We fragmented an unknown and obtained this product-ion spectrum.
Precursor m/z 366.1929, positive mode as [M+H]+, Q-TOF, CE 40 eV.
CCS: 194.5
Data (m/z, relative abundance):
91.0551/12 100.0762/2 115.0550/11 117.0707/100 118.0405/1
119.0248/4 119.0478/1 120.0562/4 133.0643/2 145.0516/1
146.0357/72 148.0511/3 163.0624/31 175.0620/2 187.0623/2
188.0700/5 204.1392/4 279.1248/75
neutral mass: 365.1852
precursor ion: C20H24N5O2+
fragments: 279.1248 C16H15N4O+; 163.0624 C7H7N4O+; 146.0357 C7H4N3O+; 117.0707 C9H9+; 91.0551 C7H7+
diagnostic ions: 100.0762 = methylene-morpholinium, 91.0551 = benzyl/tropylium
formula: C20H23N5O2
groups: amide, tertiary amine, benzene ring, pyridine, morpholine
smiles: O=C(NC(Cc1ccccc1)CN1CCOCC1)c1ccc2nncn2c1
